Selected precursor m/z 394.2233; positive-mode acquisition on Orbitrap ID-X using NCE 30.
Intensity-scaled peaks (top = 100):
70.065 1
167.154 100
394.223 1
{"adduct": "[M+H]+", "neutral_mass": "393.2165", "precursor_ion": "C22H28N5O2+", "formula": "C22H27N5O2", "rdbe": "12", "groups": "tertiary amine, benzene ring, piperazine", "smiles": "Cc1onc(-c2ccccc2)c1-c1nnc(CN2CCN(C3CCCC3)CC2)o1", "name": "1-cyclopentyl-4-{[5-(5-methyl-3-phenyl-1,2-oxazol-4-yl)-1,3,4-oxadiazol-2-yl]methyl}piperazine"}
